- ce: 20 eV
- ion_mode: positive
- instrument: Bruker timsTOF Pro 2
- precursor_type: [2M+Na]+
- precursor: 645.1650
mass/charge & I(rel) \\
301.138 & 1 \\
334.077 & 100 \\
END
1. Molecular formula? C14H12F3N3O2
2. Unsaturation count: 9
